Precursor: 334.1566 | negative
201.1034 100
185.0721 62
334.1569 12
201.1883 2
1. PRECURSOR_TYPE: [M-H]-
2. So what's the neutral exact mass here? 335.1634
3. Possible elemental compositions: C14H26ClF4NO (-0.1 ppm), C20H21N3O2 (+1.5 ppm), C17H22FN3O3 (-1.9 ppm), C10H19F2N9O2 (+2.7 ppm), C11H24F3N3O5 (-8.7 ppm); 36 CHNOPSFCl formulas within 10 ppm
4. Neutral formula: C20H21N3O2
5. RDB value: 12
6. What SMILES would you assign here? CC(C)c1ccc2nc(CC(=O)NCc3ccccc3)[nH]c(=O)c2c1
7. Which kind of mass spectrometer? Bruker timsTOF Pro 2
8. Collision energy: stepped 20/40/60 eV
9. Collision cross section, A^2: 190.3
